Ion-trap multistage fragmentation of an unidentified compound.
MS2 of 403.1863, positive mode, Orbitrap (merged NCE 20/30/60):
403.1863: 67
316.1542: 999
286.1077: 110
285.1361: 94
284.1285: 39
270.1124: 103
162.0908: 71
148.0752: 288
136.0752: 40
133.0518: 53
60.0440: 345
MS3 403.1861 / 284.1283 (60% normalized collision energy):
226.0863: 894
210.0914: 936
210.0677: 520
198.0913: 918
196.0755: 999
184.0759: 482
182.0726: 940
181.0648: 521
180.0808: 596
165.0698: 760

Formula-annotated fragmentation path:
C21H27N2O6+, minus C4H9NO3 gives C17H18NO3+
Which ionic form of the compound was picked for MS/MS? [M+H]+. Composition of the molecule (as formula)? C21H26N2O6. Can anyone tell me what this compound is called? Ombrabulin. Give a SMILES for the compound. C(=Cc1ccc(OC)c(NC(=O)C(N)CO)c1)c1cc(OC)c(OC)c(OC)c1.
